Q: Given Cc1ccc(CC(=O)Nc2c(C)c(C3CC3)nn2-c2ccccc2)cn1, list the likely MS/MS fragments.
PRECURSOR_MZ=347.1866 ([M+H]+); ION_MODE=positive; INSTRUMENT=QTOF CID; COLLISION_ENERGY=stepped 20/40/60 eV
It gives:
- +++ above 30% of base peak: 214.1346 / 347.1874
- ++ 5-30%: 77.0385 / 106.0657 / 118.0656 / 127.1236 / 130.0657 / 132.0702 / 134.0606 / 140.1073 / 173.0948 / 197.1656
- + below 5%: 84.0807 / 93.0576 / 94.0655 / 240.1137
